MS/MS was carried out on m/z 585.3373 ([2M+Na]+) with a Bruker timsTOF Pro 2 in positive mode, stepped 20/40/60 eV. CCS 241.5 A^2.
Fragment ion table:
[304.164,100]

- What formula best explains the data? C14H23N3O3
- Precursor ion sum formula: C28H46N6NaO6+
